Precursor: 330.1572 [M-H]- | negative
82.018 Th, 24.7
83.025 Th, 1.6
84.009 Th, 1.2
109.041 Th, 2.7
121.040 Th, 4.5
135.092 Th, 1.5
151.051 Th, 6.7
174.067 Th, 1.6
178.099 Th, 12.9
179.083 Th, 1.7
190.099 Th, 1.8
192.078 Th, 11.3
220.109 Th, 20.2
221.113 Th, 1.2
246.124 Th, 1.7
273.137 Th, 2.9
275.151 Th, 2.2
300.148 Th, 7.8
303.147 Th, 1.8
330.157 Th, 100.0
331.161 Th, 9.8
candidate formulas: C16H21N5O3 (+0.1 ppm), C10H22N9O2P (+3.2 ppm), C13H22FN5O4 (-3.3 ppm), C9H26N5O6P (+7.3 ppm); 35 CHNOPSFCl formulas within 10 ppm
formula: C16H21N5O3
fragments: 300.148 C15H18N5O2-; 220.109 C11H14N3O2-; 192.078 C9H10N3O2-; 178.099 C9H12N3O-; 151.051 C7H7N2O2-; 121.040 C6H5N2O-
rdbe: 9
groups: amide, pyrazole
smiles: c1n[nH]cc1OC1COCC1NC(=O)c1cn(CC)nc1C1CC1
instrument: Bruker timsTOF Pro 2
collision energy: stepped 20/40/60 eV
ccs: 181.4
